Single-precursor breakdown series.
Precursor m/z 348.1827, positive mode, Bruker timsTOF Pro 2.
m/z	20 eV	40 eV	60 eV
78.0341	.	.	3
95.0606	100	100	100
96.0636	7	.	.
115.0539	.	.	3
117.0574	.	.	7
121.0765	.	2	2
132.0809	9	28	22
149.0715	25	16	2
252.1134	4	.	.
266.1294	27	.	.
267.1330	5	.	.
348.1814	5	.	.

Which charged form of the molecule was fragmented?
[M+H]+
Label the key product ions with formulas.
266.1294 C16H16N3O+; 149.0715 C8H9N2O+; 95.0606 C5H7N2+
What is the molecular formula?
C20H21N5O
SMILES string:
CN(Cc1cnn(C)c1)c1ncccc1C(=O)N1CCc2ccccc21
